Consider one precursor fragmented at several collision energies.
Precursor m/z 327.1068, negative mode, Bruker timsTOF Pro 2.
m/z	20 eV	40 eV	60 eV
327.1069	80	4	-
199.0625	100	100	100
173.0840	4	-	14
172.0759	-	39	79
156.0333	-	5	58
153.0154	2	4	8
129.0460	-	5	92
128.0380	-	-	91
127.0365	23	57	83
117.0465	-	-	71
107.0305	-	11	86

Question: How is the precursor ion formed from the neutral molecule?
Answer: [M-H]-
Question: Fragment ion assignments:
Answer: 199.0625 C10H7N4O-, 129.0460 C8H5N2-, 128.0380 C8H4N2-, 127.0365 C7H5F2-, 107.0305 C7H4F-
Question: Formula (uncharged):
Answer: C17H14F2N4O
Question: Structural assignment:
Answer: Cc1n[nH]c(-c2ccc(NC(=O)Cc3ccc(F)c(F)c3)cc2)n1
